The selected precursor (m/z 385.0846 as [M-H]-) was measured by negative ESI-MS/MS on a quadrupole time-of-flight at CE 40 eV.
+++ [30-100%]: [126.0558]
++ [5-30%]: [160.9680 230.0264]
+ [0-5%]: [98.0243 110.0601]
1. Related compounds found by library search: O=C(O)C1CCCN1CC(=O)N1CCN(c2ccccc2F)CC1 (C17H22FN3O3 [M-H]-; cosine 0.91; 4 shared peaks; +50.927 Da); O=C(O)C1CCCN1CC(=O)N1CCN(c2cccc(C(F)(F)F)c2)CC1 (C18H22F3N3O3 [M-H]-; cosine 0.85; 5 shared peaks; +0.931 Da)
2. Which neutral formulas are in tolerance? C16H20Cl2N4O3 (+1.6 ppm), C14H24ClF5S2 (-2.4 ppm), C10H21Cl2N8O2P (+4.3 ppm), C18H16FN4O3P (-6.5 ppm); 184 CHNOPSFCl formulas within 10 ppm
3. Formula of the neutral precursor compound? C16H20Cl2N4O3
4. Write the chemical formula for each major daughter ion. 230.0264 C9H10Cl2N3-; 160.9680 C5H3Cl2N2-; 126.0558 C6H8NO2-; 110.0601 C6H8NO-
5. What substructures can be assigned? carboxylic acid, amide, tertiary amine, pyridine, piperazine, pyrrolidine, aryl chloride
6. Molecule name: (2R)-1-{2-[4-(3,5-dichloropyridin-2-yl)piperazin-1-yl]-2-oxoethyl}pyrrolidine-2-carboxylic acid
7. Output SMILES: OC(=O)C1CCCN1CC(=O)N1CCN(c2ncc(Cl)cc2Cl)CC1
